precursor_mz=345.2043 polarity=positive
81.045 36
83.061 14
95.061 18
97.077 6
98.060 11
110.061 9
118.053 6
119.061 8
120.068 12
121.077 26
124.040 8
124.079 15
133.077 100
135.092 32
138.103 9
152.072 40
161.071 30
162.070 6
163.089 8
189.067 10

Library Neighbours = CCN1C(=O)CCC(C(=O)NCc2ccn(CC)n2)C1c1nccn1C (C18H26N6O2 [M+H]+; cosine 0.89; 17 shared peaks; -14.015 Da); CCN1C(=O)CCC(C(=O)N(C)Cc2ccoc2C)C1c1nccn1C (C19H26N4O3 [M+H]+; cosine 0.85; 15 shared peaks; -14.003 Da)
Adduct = [M+H]+
Neutral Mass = 344.1961
Formula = C17H24N6O2
Rdbe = 9
Smiles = CCN1C(=O)CCC(C(=O)N(C)Cc2cc[nH]n2)C1c1nccn1C
Instrument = Bruker timsTOF Pro 2
Collision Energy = 60 eV
Ccs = 177.8
